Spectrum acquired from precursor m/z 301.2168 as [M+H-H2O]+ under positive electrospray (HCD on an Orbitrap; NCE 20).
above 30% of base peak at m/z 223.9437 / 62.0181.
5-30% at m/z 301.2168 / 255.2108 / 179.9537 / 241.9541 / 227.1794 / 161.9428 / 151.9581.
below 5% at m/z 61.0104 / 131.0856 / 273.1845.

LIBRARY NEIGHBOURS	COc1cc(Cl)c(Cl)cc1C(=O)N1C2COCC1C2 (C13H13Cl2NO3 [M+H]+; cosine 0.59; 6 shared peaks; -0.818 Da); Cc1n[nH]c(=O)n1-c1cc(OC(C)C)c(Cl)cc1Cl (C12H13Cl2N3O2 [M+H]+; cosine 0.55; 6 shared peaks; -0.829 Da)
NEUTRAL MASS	318.2195
FORMULA	C20H30O3
FRAGMENTS	273.1845 C18H25O2+, 255.2108 C19H27+, 227.1794 C17H23+, 131.0856 C10H11+
NEUTRAL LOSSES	C2H4 (ethylene) to 273.1845; CH2O2 (formic acid (or H2O + CO)) to 255.2108
RDBE	6
SMILES	CC1(O)CC23CCC4C5(C)CCCC4(COC5=O)C2CCC1C3
NAME	Tripterifordin
